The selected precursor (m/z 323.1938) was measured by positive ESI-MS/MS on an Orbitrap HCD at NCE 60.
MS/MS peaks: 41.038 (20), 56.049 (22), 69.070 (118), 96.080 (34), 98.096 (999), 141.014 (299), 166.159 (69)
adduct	[M+H]+
neutral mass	322.1857
formula	C18H24F2N2O
smiles	O=C(NCC1CCN(C2CCCC2)CC1)c1c(F)cccc1F
